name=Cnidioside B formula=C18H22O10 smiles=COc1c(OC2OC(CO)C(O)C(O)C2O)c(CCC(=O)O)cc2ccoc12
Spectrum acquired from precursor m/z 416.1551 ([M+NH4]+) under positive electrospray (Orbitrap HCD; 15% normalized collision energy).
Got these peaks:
S over 30%: 219.0657 [C12H11O4+]	237.0764 [C12H13O5+]. M 5 to 30%: 119.0855 [C9H11+]	177.0552 [C10H9O3+]. W up to 5%: 180.0870	187.0392 [C11H7O3+].
